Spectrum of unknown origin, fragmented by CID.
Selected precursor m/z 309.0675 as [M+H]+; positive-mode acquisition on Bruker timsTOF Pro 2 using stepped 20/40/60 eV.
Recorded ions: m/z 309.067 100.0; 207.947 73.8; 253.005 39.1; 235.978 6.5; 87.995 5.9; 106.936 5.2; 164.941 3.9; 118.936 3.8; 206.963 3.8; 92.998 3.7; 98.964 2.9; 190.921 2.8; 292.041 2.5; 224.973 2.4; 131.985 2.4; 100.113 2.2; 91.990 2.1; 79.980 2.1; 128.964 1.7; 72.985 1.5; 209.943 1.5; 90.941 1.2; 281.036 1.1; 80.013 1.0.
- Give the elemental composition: C11H17ClN2O4S
- Connectivity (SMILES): CCCCN(CC)C(=O)c1cc(S(N)(=O)=O)c(Cl)o1
